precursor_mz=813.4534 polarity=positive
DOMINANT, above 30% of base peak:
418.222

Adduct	[2M+Na]+
Formula	C22H29N5O2
Fragments	418.222 C22H29N5NaO2+
Rdbe	11
Instrument	Bruker timsTOF Pro 2
Collision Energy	20 eV
Ccs	282.1
